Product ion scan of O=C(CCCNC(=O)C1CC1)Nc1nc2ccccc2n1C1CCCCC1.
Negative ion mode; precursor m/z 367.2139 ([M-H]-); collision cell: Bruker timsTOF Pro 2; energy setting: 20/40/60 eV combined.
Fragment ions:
(367.2125,77) "C21H27N4O2-"
(214.1349,76) "C13H16N3-"
(152.0731,4) "C8H10NO2-"
(132.0565,100) "C7H6N3-"
(131.0485,9)
Collision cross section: 202.2
